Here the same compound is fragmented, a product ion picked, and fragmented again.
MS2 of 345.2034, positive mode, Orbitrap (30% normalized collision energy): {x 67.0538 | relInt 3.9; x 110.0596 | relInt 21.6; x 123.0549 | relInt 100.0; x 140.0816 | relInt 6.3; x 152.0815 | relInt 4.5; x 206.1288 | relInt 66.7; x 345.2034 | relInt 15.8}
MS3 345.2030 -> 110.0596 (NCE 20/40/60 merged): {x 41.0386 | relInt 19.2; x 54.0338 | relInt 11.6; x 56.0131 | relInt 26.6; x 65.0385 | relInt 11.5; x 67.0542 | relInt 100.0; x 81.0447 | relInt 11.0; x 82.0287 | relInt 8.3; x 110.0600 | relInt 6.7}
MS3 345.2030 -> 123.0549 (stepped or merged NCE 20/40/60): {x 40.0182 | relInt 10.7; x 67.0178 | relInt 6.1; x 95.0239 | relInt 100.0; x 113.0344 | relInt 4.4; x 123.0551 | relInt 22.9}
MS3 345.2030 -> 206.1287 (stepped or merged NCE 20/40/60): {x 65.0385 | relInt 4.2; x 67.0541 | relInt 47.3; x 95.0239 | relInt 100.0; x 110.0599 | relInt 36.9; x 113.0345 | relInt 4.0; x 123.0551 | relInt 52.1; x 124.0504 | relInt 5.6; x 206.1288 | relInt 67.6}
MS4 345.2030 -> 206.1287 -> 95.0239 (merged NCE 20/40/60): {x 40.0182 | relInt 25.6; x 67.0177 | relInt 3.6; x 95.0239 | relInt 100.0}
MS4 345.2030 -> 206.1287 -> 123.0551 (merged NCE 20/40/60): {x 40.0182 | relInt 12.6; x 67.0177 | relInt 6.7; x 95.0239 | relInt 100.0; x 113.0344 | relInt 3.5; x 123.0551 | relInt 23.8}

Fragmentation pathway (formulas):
C17H25N6O2+ -(C11H17N5O)-> C6H8NO+
C17H25N6O2+ -(C11H18N4O)-> C6H7N2O+
C17H25N6O2+ -(C6H9N3O)-> C11H16N3O+ -(C7H13N)-> C4H3N2O+
C17H25N6O2+ -(C6H9N3O)-> C11H16N3O+ -(C5H9N)-> C6H7N2O+
adduct: [M+H]+
formula: C17H24N6O2
smiles: c1(OCC)nccnc1NC1CCN(C(=O)c2ccnn2CC)CC1
name: 3-ETHOXY-N-[1-(1-ETHYL-1H-PYRAZOLE-5-CARBONYL)PIPERIDIN-4-YL]PYRAZIN-2-AMINE
